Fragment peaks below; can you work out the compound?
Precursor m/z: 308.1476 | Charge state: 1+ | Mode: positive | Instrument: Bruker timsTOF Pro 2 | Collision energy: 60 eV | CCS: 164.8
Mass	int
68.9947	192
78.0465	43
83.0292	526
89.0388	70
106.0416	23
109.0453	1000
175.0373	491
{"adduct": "[M+H]+", "formula": "C14H20F3NO3", "smiles": "CC(O)CN(Cc1cccc(OC(F)(F)F)c1)C(C)CO"}
